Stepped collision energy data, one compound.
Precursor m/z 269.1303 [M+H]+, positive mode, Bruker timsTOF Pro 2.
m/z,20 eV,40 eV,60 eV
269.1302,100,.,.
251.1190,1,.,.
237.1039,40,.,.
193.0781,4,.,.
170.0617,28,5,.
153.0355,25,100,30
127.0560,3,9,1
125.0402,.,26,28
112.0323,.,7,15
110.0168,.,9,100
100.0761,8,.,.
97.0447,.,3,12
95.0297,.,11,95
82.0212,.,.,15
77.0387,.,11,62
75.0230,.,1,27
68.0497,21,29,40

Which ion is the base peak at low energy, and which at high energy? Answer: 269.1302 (C13H18FN2O3+) and 110.0168 (C6H3FO+), respectively.
Q: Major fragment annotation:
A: 237.1039 C12H14FN2O2+, 170.0617 C8H9FNO2+, 153.0355 C8H6FO2+, 125.0402 C7H6FO+, 112.0323 C6H5FO+, 110.0168 C6H3FO+, 97.0447 C6H6F+, 95.0297 C6H4F+
Q: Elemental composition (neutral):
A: C13H17FN2O3
Q: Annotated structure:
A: COc1cccc(C(=O)NC2CNCC2OC)c1F
